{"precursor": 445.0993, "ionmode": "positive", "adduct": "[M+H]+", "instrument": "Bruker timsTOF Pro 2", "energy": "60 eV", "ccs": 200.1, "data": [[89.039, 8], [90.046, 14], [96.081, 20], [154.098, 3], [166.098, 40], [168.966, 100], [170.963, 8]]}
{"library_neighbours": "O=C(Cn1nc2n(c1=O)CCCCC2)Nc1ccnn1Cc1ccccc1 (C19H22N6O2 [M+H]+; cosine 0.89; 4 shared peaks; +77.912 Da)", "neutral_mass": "444.0909", "formula": "C19H21BrN6O2", "rdbe": "12", "smiles": "C1CCCn2c(nn(CC(=O)Nc3ccnn3Cc3cccc(Br)c3)c2=O)C1"}
